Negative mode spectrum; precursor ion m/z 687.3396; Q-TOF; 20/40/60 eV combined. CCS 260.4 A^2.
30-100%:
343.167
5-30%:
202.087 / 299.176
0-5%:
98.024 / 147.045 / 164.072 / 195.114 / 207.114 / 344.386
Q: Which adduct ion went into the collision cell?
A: [2M-H]-
Q: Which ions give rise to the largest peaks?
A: 343.167 C19H23N2O4-, 299.176 C18H23N2O2-, 202.087 C12H12NO2-
Q: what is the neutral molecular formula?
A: C19H24N2O4
Q: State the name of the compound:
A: 2-[(1-cyclopentyl-5-oxopyrrolidin-3-yl)formamido]-3-phenylpropanoic acid
Q: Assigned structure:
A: O=C(NC(Cc1ccccc1)C(=O)O)C1CC(=O)N(C2CCCC2)C1
